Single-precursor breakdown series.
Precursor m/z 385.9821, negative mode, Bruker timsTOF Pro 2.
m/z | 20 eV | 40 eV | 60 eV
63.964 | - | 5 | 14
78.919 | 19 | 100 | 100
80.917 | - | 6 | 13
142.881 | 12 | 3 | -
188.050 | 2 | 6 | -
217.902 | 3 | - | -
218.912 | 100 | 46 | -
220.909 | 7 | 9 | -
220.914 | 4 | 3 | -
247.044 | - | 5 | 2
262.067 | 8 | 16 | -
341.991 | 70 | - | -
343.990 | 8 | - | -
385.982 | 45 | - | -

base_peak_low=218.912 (C6H4BrO2S-); base_peak_high=78.919 (Br-)
1. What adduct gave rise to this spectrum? [M-H]-
2. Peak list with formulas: 341.991 C12H13BrN3O2S-; 262.067 C12H12N3O2S-; 218.912 C6H4BrO2S-; 78.919 Br-; 63.964 O2S-
3. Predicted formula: C13H14BrN3O4S
4. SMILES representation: c1(C(=O)O)ccc(Br)c(S(=O)(=O)Nc2c(C)nn(C)c2C)c1
